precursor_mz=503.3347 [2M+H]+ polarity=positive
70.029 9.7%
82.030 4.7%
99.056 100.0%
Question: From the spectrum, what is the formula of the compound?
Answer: C13H21N3O2
Question: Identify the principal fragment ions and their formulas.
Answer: 99.056 C4H7N2O+, 82.030 C4H4NO+, 70.029 C3H4NO+
Question: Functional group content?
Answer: urea
Question: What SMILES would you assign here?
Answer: CCCC1(CNC(=O)NCc2ccon2)CCC1
Question: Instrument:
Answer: Bruker timsTOF Pro 2
Question: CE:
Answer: 60 eV
Question: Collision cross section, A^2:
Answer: 227.3
